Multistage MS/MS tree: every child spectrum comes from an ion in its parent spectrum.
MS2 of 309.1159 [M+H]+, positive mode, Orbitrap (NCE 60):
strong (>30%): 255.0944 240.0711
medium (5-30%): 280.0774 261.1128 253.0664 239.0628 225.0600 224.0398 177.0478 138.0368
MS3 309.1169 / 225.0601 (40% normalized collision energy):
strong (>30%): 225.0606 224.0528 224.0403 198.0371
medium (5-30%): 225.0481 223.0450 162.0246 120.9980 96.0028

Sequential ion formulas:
C17H17N4S+, minus C3H6N3 gives C14H11NS+
{"formula": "C17H16N4S", "class": "Thienodiazepines", "name": "Deschloroetizolam", "smiles": "CCc1cc2c(s1)-n1c(C)nnc1CN=C2c1ccccc1"}
